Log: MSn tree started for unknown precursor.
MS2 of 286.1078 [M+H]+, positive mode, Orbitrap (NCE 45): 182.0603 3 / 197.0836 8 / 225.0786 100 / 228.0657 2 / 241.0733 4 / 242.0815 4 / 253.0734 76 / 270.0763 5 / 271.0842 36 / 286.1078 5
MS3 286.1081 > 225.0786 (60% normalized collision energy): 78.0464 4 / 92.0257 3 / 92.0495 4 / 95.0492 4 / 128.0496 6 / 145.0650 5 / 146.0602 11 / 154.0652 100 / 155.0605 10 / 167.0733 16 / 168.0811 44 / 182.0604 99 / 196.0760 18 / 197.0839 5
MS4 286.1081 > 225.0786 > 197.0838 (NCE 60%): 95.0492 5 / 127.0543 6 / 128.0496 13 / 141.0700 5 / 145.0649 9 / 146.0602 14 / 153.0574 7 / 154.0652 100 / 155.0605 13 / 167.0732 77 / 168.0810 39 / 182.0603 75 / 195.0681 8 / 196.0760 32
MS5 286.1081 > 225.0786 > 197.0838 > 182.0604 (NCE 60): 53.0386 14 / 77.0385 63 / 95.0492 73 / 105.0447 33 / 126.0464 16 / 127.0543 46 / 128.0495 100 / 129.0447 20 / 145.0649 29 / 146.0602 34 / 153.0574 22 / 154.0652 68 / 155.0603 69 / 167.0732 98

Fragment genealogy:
C16H16NO4+ -(C2H5O2)-> C14H11NO2+ -(CO)-> C13H11NO+ -(CH3)-> C12H8NO+
- Formula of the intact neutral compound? C16H15NO4
- Annotation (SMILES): COc1cc2c(c(OC)c1O)c(=O)c1ccccc1n2C
- Identify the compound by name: 1,3-dimethoxy-2-hydroxy-10-methyl-9(10h)-acridinone
